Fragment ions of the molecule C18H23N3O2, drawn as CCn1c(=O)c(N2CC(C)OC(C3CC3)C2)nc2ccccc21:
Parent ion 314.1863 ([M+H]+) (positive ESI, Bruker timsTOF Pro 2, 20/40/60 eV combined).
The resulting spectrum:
119.0610=9 [C7H7N2+];133.0641=8;161.0619=19;175.0872=16 [C10H11N2O+];189.0916=10;202.0985=24 [C11H12N3O+];230.1299=100 [C13H16N3O+];314.1873=44 [C18H24N3O2+]
